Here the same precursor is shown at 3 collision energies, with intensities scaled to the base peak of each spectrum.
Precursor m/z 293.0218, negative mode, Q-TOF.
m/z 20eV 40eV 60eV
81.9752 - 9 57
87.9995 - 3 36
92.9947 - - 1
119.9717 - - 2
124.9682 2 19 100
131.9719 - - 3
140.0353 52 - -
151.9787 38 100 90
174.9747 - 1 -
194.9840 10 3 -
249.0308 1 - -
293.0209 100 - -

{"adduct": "[M-H]-", "fragments": "194.9840 C5H2F3N2OS-, 151.9787 C4HF3NS-, 140.0353 C6H6NO3-, 81.9752 C3NS-", "formula": "C10H9F3N2O3S", "smiles": "O=C(NCC1(C(=O)O)CC1)c1ncsc1C(F)(F)F"}
